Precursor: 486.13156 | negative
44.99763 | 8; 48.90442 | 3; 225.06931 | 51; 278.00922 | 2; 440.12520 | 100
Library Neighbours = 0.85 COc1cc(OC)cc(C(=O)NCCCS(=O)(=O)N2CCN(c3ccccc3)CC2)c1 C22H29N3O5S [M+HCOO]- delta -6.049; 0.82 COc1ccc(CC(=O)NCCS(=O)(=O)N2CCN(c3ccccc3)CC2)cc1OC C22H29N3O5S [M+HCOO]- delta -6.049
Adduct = [M+HCOO]-
Neutral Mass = 441.1334
Formula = C20H22F3N3O3S
Neutral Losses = CH2O2 (formic acid from the adduct) to 440.12520
Groups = amide, aniline nitrogen, sulfonamide, benzene ring, piperazine, trifluoromethyl
Smiles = O=C(NCCS(=O)(=O)N1CCN(c2ccccc2)CC1)c1ccccc1C(F)(F)F
Instrument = Orbitrap ID-X
Collision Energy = 15% (normalized)
